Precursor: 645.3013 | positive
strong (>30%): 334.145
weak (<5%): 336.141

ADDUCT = [2M+Na]+
FORMULA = C16H25NO3S
INSTRUMENT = Bruker timsTOF Pro 2
COLLISION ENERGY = 40 eV
CCS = 252.7
